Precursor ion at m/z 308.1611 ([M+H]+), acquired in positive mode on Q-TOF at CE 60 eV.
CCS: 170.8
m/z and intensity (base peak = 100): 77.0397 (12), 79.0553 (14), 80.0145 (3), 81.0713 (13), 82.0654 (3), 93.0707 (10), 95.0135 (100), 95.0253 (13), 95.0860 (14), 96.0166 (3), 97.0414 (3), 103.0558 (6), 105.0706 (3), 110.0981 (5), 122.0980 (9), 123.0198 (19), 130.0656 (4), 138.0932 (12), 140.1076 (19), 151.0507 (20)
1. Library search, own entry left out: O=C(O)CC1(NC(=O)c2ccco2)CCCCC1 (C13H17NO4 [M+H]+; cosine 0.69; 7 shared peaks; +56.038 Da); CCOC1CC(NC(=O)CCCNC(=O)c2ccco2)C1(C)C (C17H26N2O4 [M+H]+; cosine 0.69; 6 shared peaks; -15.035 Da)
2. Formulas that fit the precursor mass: C12H22FN3O5 (-1.7 ppm), C15H21N3O4 (+2.0 ppm), C13H23F2N3OS (+2.7 ppm), C18H20F3N (-3.1 ppm), C10H22ClN7O2 (+4.8 ppm); 22 CHNOPSFCl formulas within 10 ppm
3. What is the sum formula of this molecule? C15H21N3O4
4. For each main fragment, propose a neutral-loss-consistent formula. 151.0507 C7H7N2O2+; 140.1076 C8H14NO+; 123.0198 C5H3N2O2+; 95.0860 C7H11+; 95.0135 C5H3O2+
5. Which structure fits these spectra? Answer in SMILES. C1CCC(CCC(=O)O)N(C(=O)c2ccc(=O)n(CC)n2)C1
